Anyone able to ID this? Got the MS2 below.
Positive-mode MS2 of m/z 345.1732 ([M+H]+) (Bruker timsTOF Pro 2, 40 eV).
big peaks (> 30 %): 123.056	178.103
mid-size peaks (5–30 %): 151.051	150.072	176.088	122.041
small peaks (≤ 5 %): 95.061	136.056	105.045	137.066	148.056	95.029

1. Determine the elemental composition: C18H21FN4O2
2. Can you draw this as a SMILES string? c1cc(C)nn(CC(=O)NC2CCCN(c3cccc(F)c3)C2)c1=O
